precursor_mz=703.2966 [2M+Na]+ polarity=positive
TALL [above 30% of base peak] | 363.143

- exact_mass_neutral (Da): 340.1535
- Formula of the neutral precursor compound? C18H20N4O3
- MS2 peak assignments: 363.143 C18H20N4NaO3+
- What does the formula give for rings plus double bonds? 11
- MS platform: Bruker timsTOF Pro 2
- CE: 20 eV
- CCS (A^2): 259.1
